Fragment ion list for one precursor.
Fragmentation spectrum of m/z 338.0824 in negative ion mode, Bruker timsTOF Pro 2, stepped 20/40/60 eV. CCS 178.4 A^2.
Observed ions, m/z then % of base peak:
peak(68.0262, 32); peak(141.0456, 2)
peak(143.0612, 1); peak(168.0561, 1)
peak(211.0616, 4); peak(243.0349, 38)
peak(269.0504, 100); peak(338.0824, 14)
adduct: [M-H]-
formula: C15H13N7OS
rdbe: 13
smiles: O=c1[nH]c(SCCn2cncn2)nc2c1cnn2-c1ccccc1
